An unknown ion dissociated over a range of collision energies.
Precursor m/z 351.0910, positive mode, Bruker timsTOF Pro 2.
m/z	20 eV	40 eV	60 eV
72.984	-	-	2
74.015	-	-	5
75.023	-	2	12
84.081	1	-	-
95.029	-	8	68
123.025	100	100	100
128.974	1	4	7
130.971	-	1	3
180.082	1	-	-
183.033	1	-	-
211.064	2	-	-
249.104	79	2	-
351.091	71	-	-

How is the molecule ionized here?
[M+H]+
Deduce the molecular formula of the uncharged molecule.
C17H16ClFN2O3
Canonical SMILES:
O=C(c1ccc(Cl)o1)N1CCCN(C(=O)c2ccccc2F)CC1
